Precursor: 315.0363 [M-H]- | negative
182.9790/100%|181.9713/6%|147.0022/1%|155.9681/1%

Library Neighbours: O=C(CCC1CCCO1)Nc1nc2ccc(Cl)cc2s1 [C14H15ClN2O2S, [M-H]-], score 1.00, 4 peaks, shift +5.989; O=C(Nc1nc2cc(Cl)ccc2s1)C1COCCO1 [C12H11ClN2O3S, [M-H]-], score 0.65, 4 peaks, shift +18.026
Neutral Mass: 316.0437
Candidate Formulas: C16H13ClN2OS (-0.4 ppm), C12H3F3N8 (+0.9 ppm), C11H16ClF2O4P (-2.2 ppm), C9H10ClFN8S (+4.5 ppm); 36 CHNOPSFCl formulas within 5 ppm
Formula: C16H13ClN2OS
Fragments: 182.9790 C7H4ClN2S-; 181.9713 C7H3ClN2S-
Smiles: O=C(CCc1ccccc1)Nc1nc2ccc(Cl)cc2s1
Instrument: Orbitrap ID-X
Collision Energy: NCE 60
